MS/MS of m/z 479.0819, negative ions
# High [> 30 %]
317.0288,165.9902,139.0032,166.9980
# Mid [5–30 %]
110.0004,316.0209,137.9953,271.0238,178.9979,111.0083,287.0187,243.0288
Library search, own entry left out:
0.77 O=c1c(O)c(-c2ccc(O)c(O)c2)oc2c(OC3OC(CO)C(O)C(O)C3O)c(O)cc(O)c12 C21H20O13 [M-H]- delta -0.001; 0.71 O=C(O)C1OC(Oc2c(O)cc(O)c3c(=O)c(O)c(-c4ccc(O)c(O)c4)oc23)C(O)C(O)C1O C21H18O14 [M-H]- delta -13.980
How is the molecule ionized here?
[M-H]-
What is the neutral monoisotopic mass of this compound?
480.0904
Molecular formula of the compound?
C21H20O13
Class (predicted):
Flavonoid glycosides
NP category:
Shikimates and Phenylpropanoids; Flavonoids
Name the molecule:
Quercetagitrin
Proposed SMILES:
O=c1c(O)c(-c2ccc(O)c(O)c2)oc2cc(OC3OC(CO)C(O)C(O)C3O)c(O)c(O)c12
Reported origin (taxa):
Tagetes erecta, Achillea biebersteinii and 7 more
Instrument:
Orbitrap ID-X
Energy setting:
60% (normalized)
